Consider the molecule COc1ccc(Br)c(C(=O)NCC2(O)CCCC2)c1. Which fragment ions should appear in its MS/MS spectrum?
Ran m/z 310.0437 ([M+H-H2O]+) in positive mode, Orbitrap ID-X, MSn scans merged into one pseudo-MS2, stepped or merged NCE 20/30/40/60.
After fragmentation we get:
[212.955,1.00] <C8H6BrO2+>; [78.046,0.49] <C6H6+>; [169.936,0.41] <C6H3BrO+>; [63.023,0.22]; [124.052,0.22] <C7H8O2+>; [310.044,0.17] <C14H17BrNO2+>; [172.959,0.08] <C6H6BrO+>; [81.069,0.07] <C6H9+>; [76.031,0.07] <C6H4+>; [81.033,0.05] <C5H5O+>; [77.038,0.03] <C6H5+>; [75.023,0.03] <C6H3+>; [156.964,0.03] <C6H6Br+>; [79.054,0.03] <C6H7+>; [229.981,0.03] <C8H9BrNO2+>; [94.041,0.03]; [141.941,0.03] <C5H3Br+>; [202.970,0.03]; [108.056,0.02] <C7H8O+>
